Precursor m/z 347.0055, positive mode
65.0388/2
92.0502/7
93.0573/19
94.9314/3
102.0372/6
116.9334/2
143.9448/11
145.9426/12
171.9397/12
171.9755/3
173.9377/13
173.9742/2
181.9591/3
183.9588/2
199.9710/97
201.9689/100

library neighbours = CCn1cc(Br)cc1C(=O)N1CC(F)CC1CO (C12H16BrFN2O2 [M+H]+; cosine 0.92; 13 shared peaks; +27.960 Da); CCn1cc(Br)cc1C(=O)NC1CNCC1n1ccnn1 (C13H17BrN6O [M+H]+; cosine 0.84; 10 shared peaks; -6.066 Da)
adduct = [M+H]+
formula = C12H15BrN2O3S
fragments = 199.9710 C7H7BrNO+, 171.9755 C6H7BrN+, 171.9397 C5H3BrNO+, 143.9448 C4H3BrN+, 102.0372 C4H8NS+, 93.0573 C6H7N+, 92.0502 C6H6N+
smiles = CCn1cc(Br)cc1C(=O)NC1(C(=O)O)CCSC1
instrument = Bruker timsTOF Pro 2
collision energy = 20/40/60 eV combined
ccs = 168.9
